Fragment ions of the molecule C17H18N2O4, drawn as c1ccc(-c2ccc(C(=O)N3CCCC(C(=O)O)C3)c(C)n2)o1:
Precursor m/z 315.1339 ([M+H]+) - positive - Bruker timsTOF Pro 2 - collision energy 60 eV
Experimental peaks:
Major: 103.0549, 130.0659 [C9H8N+], 131.0502, 158.0610 [C10H8NO+]
Moderate: 77.0392 [C6H5+], 128.0505 [C9H6N+], 129.0581 [C9H7N+], 157.0533 [C10H7NO+], 186.0558 [C11H8NO2+]
Minor: 117.0581 [C8H7N+], 140.0506 [C10H6N+]
